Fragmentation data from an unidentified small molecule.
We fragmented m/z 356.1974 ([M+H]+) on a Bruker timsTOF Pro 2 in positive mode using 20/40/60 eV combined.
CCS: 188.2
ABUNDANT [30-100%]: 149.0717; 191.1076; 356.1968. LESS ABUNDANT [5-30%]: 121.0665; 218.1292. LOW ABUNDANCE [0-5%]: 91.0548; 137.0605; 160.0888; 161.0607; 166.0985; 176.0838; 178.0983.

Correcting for [M+H]+, the parent compound comes out at 356.1974 - 1.0073 = 355.1901 Da.
With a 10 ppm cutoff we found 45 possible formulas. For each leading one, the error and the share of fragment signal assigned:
C13H25N9OS -0.4 ppm, 100%
C20H25N3O3 +1.5 ppm, 100%
C17H26FN3O4 -1.7 ppm, 100%
C16H21N9O +9.1 ppm, 100%
Peak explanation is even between C20H25N3O3 and C16H21N9O. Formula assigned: C20H25N3O3 (+1.5 ppm, RDBE 10).
Product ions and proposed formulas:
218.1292 C12H16N3O+, loss of C8H10O2
191.1076 C12H15O2+, loss of C8H11N3O
176.0838 C9H10N3O+, loss of C11H16O2
161.0607 C10H9O2+, loss of C10H17N3O
160.0888 C9H10N3+, loss of C11H16O3
149.0717 C8H9N2O+, loss of C12H17NO2
121.0665 C8H9O+, loss of C12H17N3O2
Candidate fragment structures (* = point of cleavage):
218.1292 *C1CCCN1C(=O)c1[nH]nc2c1CCCC2
191.1076 *CCCC(*)c1cc(OC)ccc1OC
176.0838 *CN(*)C(=O)c1[nH]nc2c1CCCC2
161.0607 *CC(*)c1cc(OC)ccc1OC
We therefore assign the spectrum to COc1ccc(OC)c(C2CCCN2C(=O)c2[nH]nc3c2CCCC3)c1, a compound of formula C20H25N3O3.
